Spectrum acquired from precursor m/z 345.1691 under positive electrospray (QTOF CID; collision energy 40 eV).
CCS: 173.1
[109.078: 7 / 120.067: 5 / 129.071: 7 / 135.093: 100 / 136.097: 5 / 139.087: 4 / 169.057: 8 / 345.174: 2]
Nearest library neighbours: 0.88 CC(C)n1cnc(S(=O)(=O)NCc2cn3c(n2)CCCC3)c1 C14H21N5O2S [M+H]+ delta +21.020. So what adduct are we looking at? [M+Na]+. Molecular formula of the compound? C19H22N4O. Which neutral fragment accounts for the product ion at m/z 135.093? C11H11N2NaO. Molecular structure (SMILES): Cn1ncc2c1CCCC2NC(=O)CCc1c[nH]c2ccccc12.
